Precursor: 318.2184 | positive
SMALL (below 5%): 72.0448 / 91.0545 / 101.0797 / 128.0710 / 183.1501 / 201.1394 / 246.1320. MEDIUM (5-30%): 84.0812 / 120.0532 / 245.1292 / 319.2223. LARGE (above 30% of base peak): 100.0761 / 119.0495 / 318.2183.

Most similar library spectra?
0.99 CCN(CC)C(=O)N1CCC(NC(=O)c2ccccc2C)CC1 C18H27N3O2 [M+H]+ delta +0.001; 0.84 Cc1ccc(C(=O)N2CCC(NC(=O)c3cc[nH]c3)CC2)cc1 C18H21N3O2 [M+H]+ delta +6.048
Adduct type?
[M+H-2H2O]+
What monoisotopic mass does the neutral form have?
353.2315
Possible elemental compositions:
C18H31N3O4 (+2.3 ppm), C13H32ClN7O2 (+4.7 ppm), C14H27N9O2 (+9.9 ppm); 26 CHNOPSFCl formulas within 10 ppm
What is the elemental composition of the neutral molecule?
C18H31N3O4
Q: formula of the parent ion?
C18H28N3O2+
The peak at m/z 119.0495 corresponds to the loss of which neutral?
C10H21N3O
Proposed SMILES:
CCOC(=O)C1CCN(C(=O)CCNC(=O)NC2CCCCC2)CC1
MS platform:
Bruker timsTOF Pro 2
Which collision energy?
20 eV
CCS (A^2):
176.6
